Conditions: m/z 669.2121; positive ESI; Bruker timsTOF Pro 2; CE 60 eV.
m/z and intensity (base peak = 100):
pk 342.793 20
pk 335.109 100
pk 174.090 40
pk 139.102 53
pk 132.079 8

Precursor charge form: [2M+H]+
Empirical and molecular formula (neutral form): C16H19ClN4S
Major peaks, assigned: 335.109 C16H20ClN4S+
Candidate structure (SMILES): s1c(Cc2ccc(Cl)cc2)nnc1N1CCC2CCC(C1)N2
